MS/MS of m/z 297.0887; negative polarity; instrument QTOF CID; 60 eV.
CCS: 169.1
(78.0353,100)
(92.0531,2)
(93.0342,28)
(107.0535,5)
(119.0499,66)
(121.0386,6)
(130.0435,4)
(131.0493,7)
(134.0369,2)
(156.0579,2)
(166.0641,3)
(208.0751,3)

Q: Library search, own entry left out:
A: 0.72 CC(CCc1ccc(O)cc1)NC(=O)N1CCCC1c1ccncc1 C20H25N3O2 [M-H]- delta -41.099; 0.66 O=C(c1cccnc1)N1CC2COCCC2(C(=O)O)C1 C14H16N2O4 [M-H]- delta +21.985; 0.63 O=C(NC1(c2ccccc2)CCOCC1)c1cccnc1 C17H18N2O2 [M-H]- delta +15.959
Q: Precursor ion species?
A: [M-H]-
Q: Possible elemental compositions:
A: C16H14N2O4 (+2.1 ppm), C19H13F3 (-3.2 ppm), C13H18ClF3O2 (+4.1 ppm), C15H17F2O2P (+8.6 ppm); 43 CHNOPSFCl formulas within 10 ppm
Q: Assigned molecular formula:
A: C16H14N2O4
Q: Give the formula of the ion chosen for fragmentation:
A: C16H13N2O4-
Q: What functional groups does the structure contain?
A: carboxylic acid, amide, benzene ring, pyridine
Q: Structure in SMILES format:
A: O=C(NC1COc2ccccc2C1)c1ccc(C(=O)O)nc1
Q: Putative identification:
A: 5-[(3,4-dihydro-2H-1-benzopyran-3-yl)carbamoyl]pyridine-2-carboxylic acid
